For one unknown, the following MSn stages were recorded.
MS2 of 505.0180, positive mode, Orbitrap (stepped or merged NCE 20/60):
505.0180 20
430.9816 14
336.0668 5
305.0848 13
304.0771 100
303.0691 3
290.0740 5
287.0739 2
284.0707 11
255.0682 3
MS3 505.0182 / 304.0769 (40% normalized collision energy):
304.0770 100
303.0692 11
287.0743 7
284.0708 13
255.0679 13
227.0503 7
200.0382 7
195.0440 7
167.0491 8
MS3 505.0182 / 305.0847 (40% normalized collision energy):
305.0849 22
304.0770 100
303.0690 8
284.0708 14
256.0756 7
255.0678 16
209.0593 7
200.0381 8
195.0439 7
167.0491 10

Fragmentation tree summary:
C17H16F2IN4O4+, minus C3H5IO2 gives C14H11F2N4O2+
adduct	[M+H]+
formula	C17H15F2IN4O4
class	Organoheterocyclic compounds > Pyridopyrimidines > Pyrido2,3-dpyrimidines
smiles	Cn1c(=O)c(F)c(Nc2ccc(I)cc2F)c2c(=O)n(CC(O)CO)cnc21
